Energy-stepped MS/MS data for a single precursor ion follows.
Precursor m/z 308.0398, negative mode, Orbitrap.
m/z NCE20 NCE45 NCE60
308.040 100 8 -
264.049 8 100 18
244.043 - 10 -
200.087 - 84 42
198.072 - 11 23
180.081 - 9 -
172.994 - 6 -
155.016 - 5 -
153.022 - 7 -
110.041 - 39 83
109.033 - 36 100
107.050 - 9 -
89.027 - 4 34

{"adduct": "[M-H]-", "fragments": "264.049 C13H11FNO2S-; 110.041 C6H5FN-; 89.027 C6H3N-", "formula": "C14H12FNO4S", "smiles": "S(=O)(=O)(Nc1ccc(C(=O)O)c(F)c1)c1cccc(C)c1"}
